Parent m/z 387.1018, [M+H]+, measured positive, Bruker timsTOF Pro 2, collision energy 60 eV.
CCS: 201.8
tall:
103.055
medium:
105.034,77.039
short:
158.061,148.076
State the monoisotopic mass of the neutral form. 386.0936. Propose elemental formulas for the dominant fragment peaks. 105.034 C7H5O+, 77.039 C6H5+. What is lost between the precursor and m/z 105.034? C12H14N2O4S. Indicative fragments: 105.034 = benzoyl, 77.039 = phenyl. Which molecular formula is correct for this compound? C19H18N2O5S. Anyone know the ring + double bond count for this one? 12. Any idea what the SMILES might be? C(OC(=O)c1ccc(S(=O)(=O)N(C)C)cc1)c1ncc(-c2ccccc2)o1. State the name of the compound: (5-phenyl-1,3-oxazol-2-yl)methyl 4-(dimethylsulfamoyl)benzoate.
